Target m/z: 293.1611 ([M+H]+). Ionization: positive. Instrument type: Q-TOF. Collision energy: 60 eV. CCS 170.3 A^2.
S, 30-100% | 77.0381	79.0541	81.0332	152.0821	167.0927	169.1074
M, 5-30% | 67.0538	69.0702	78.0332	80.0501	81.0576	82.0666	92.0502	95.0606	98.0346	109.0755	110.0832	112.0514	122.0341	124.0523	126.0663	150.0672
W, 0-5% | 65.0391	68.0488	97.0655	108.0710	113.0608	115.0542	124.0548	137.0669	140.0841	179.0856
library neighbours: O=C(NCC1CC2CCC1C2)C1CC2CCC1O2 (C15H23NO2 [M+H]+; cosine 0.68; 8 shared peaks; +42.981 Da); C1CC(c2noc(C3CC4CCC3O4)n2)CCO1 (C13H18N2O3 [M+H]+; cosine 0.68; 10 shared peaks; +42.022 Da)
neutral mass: 292.1535
formula: C14H20N4O3
rdbe: 7
groups: amide, piperidine
smiles: O=C(C1CC2CCC1O2)N1CCC(c2n[nH]c(=O)[nH]2)CC1
